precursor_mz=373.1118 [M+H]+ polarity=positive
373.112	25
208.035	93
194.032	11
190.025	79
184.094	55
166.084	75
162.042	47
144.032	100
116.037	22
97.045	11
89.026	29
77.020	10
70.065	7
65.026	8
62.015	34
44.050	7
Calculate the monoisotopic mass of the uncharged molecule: 372.1045
Formulas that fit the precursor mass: C15H15F3N4O4 (0.0 ppm), C11H20F4O9 (+0.5 ppm), C12H19ClF6N2O2 (+1.6 ppm), C19H18FN2O3P (+1.7 ppm); 71 CHNOPSFCl formulas within 5 ppm
What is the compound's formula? C15H15F3N4O4
Key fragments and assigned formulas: 190.025 C8H4N3O3+, 184.094 C7H13F3NO+, 166.084 C7H11F3N+, 144.032 C8H4N2O+, 116.037 C7H4N2+
Hydrogen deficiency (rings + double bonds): 9
Assigned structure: c1cc2[nH]nc(C(=O)N3CCC(C(F)(F)F)C(CO)C3)c2cc1[N+](=O)[O-]
Instrument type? Orbitrap ID-X, MSn scans merged into one pseudo-MS2
Energy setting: stepped or merged NCE 20/30/40/60
